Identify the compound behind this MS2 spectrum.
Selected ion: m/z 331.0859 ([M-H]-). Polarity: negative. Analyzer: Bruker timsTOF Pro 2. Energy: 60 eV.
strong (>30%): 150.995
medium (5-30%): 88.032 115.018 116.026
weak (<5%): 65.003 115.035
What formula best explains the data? C17H17ClN2O3. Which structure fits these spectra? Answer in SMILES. O=C1CCC(NC(=O)c2c(Cl)oc3ccccc23)C(C2CC2)N1. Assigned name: 2-chloro-N-[(2S,3R)-2-cyclopropyl-6-oxopiperidin-3-yl]-1-benzofuran-3-carboxamide.
